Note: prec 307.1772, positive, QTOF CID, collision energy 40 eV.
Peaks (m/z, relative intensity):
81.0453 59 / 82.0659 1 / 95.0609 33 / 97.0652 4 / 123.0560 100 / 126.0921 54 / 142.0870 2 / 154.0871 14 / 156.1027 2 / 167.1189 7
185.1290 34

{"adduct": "[M+H]+", "formula": "C15H22N4O3", "smiles": "CNC(=O)C12CCOCC1CN(C(=O)CCc1c[nH]cn1)C2", "name": "(3aR,7aR)-2-[3-(1H-imidazol-4-yl)propanoyl]-N-methyl-octahydropyrano[3,4-c]pyrrole-7a-carboxamide"}
